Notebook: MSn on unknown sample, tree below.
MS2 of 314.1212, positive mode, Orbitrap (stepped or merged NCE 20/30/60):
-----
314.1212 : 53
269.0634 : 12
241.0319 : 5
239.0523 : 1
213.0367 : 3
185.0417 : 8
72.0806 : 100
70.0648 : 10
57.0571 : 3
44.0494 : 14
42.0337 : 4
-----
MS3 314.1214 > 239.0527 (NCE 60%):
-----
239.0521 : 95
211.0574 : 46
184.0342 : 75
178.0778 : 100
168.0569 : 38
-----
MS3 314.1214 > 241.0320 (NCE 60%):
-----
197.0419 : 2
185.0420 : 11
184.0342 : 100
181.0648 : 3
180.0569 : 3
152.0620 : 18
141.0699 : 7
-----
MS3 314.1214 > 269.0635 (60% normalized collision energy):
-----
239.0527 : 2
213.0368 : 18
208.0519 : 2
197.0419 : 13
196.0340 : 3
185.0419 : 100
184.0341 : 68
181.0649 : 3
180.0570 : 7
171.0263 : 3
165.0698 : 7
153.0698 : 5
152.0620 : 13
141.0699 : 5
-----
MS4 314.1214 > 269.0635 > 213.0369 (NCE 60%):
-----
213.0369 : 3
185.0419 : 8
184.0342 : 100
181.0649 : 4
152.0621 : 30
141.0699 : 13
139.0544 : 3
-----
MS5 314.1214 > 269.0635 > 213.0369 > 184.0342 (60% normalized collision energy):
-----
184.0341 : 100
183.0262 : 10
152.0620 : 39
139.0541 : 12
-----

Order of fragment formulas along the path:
C18H20NO2S+ -(C3H9NO)-> C15H11OS+
C18H20NO2S+ -(C4H11N)-> C14H9O2S+
C18H20NO2S+ -(C2H7N)-> C16H13O2S+ -(C3H4O)-> C13H9OS+ -(CHO)-> C12H8S+
Selected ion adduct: [M+H]+. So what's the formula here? C18H19NO2S. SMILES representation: CN(C)CCOc1ccc2c(c1)Sc1ccccc1CC2=O.
